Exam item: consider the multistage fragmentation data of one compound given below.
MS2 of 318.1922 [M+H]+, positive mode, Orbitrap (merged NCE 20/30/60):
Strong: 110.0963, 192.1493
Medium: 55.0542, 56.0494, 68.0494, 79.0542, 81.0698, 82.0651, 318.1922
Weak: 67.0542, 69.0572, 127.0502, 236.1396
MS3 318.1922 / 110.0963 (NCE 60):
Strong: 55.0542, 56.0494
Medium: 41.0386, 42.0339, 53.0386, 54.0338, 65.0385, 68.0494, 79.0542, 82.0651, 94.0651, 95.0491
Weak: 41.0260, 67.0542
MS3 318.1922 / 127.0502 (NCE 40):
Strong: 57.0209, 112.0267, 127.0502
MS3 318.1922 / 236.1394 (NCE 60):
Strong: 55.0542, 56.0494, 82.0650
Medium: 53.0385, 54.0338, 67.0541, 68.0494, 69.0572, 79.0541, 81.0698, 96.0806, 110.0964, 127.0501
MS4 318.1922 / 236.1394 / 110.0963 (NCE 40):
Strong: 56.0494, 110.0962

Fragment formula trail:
C16H24N5O2+, minus C9H12N4O2 gives C7H12N+
C16H24N5O2+, minus C11H17N3 gives C5H7N2O2+
C16H24N5O2+, minus C4H6N2 gives C12H18N3O2+, minus C5H6N2O2 gives C7H12N+
1. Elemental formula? C16H23N5O2
2. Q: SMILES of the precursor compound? COc1cnc(OC2CCN(CCn3cc(C)cn3)CC2)nc1
